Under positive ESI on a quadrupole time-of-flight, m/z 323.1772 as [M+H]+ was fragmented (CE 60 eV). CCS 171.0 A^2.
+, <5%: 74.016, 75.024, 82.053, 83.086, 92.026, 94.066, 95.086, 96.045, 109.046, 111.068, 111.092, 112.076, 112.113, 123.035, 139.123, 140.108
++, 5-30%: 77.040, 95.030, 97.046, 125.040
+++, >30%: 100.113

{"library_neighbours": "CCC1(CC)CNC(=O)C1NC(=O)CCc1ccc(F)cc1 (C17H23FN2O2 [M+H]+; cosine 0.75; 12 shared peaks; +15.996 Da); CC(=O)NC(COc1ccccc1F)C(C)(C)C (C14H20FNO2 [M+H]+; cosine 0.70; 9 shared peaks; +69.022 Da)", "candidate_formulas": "C17H23FN2O3 (+2.0 ppm), C25H22 (-6.9 ppm), C10H26N8S2 (-7.0 ppm), C14H24F6O (-10.0 ppm); 28 CHNOPSFCl formulas within 10 ppm", "formula": "C17H23FN2O3", "smiles": "CCC1(CC)CNC(=O)C1NC(=O)CCOc1ccccc1F"}
